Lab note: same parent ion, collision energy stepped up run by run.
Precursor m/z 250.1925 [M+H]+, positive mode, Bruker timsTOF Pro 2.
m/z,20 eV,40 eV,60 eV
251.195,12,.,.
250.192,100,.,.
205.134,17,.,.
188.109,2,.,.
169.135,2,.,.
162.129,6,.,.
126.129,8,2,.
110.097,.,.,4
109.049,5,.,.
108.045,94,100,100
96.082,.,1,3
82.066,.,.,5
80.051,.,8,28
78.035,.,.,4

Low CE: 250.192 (C14H24N3O+) most intense. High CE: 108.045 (C6H6NO+) most intense.
Fragments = 205.134 C12H17N2O+; 108.045 C6H6NO+; 80.051 C5H6N+
Formula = C14H23N3O
Smiles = CN(C)C1CC(NC(=O)c2cccn2C)C1(C)C
